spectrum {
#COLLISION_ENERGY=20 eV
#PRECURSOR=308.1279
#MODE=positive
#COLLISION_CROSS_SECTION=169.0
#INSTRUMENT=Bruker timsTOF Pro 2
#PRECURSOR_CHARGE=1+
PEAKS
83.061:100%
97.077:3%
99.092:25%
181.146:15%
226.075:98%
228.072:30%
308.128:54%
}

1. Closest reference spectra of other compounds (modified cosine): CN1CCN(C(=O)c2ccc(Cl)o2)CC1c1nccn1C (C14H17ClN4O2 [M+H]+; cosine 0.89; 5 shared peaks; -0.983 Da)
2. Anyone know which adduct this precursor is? [M+H]+
3. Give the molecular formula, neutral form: C14H18ClN5O
4. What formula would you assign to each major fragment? 226.075 C10H13ClN3O+; 181.146 C9H17N4+; 99.092 C5H11N2+; 97.077 C5H9N2+; 83.061 C4H7N2+
5. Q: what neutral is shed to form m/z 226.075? C4H6N2
6. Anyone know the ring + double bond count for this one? 8
7. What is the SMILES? CN1CCN(C(=O)c2cc(Cl)c[nH]2)CC1c1nccn1C
